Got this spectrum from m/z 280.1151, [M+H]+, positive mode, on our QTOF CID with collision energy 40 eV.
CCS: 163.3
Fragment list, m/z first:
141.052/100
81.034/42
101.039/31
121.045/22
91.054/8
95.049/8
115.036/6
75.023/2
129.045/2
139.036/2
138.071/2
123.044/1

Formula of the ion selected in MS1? C15H16F2NO2+
Main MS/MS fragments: 141.052 C8H7F2+, 121.045 C8H6F+, 101.039 C8H5+, 91.054 C7H7+, 81.034 C5H5O+
Which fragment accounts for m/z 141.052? C8H7F2+
Anything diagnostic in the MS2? 91.054 = benzyl/tropylium
Determine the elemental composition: C15H15F2NO2
Can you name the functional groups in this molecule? amide, benzene ring, furan, aryl fluoride
Best-matching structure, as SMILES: CC(NC(=O)CCc1ccco1)c1ccc(F)c(F)c1
